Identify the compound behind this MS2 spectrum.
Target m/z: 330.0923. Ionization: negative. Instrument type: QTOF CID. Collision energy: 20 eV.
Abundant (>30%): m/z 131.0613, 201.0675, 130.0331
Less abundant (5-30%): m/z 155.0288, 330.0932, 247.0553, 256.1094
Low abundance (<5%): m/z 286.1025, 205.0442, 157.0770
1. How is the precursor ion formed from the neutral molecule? [M-H]-
2. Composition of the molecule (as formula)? C16H17N3O3S
3. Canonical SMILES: C=CCNC(=O)CSc1nc(O)cc(=O)n1-c1ccccc1C
